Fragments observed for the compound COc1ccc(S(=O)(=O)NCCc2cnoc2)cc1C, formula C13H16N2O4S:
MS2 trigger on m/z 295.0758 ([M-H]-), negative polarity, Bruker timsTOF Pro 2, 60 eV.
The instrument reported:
above 30% of base peak:
121.053
5-30%:
106.042	122.036
